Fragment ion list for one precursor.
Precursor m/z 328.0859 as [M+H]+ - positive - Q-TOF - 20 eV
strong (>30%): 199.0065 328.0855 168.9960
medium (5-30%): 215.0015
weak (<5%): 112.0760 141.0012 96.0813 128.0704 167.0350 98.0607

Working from [M+H]+: M = 328.0859 - 1.0073 = 327.0786 Da.
Q: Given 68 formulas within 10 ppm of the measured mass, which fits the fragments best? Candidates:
C15H13N5O2S -1.1 ppm, 100%
C12H11F2N5O4 +2.2 ppm, 99%
C14H17NO6S +3.0 ppm, 100%
C16H14N3O3P +4.1 ppm, 98%
C14H17NO6S and C15H13N5O2S tie on the fragments. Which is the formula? C14H17NO6S (+3.0 ppm, RDBE 7).
Going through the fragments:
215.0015 C8H7O5S+, loss of C6H11NO
199.0065 C8H7O4S+, loss of C6H11NO2
168.9960 C7H5O3S+, loss of C7H13NO3
141.0012 C6H5O2S+, loss of C8H13NO4
112.0760 C6H10NO+, loss of C8H8O5S
96.0813 C6H10N+, loss of C8H8O6S
Compound: O=S(=O)(c1ccc(C(=O)O)cc1OC)N(C1CC1)C1COC1; Formula: C14H17NO6S
